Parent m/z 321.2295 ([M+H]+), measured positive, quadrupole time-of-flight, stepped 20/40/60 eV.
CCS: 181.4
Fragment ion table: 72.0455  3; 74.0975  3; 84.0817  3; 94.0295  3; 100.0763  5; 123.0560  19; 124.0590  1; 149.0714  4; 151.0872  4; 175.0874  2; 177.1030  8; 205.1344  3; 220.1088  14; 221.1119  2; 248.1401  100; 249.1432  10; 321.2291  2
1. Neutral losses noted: C4H11N (diethylamine) to 248.1401
2. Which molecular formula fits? C17H28N4O2
3. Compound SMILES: CCOc1cccc(N2CCC(NC(=O)N(CC)CC)CC2)n1
4. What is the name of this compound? 1-[1-(6-ethoxypyridin-2-yl)piperidin-4-yl]-3,3-diethylurea
